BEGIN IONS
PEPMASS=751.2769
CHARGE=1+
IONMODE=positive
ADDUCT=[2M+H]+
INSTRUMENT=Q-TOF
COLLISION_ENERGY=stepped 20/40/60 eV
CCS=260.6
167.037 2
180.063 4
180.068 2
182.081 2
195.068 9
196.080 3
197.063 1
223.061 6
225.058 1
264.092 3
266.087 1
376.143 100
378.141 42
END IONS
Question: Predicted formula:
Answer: C19H22ClN3O3
Question: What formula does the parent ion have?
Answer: C38H45Cl2N6O6+
Question: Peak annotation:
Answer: 376.143 C19H23ClN3O3+; 195.068 C10H12ClN2+
Question: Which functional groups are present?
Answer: amide; aniline nitrogen; benzene ring; aryl chloride
Question: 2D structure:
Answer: CN1CCCN(C(=O)c2coc(C3CCOCC3)n2)c2cc(Cl)ccc21
